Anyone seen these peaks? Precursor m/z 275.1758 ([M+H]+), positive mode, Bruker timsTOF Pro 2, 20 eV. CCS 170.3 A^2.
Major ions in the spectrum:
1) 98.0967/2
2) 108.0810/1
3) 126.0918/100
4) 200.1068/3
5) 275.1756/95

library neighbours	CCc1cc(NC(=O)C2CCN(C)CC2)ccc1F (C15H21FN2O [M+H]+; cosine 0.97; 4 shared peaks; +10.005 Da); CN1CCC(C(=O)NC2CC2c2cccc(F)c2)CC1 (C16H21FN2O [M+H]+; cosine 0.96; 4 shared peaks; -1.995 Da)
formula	C16H22N2O2
fragments	200.1068 C13H14NO+; 126.0918 C7H12NO+
smiles	CN1CCC(C(=O)Nc2ccc3c(c2)CCCO3)CC1
name	N-(3,4-dihydro-2H-1-benzopyran-6-yl)-1-methylpiperidine-4-carboxamide
